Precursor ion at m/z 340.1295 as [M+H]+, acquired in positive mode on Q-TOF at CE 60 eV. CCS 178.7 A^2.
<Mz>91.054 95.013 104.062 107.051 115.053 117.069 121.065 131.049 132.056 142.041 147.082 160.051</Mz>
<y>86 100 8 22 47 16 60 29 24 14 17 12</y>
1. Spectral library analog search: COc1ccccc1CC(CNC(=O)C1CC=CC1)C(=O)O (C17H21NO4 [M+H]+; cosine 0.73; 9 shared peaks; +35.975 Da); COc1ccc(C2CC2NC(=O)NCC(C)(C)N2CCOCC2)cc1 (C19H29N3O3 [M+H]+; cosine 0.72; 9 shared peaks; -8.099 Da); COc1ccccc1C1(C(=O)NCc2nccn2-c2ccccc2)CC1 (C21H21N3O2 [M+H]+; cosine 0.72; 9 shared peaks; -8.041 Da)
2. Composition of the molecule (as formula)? C18H17N3O4
3. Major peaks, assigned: 131.049 C9H7O+, 121.065 C8H9O+, 115.053 C9H7+, 107.051 C7H7O+, 91.054 C7H7+
4. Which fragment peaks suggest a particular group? 91.054 = benzyl/tropylium
5. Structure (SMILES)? c1(-c2nc(CNC(=O)C3CC3c3ccc(OC)cc3)no2)ccco1
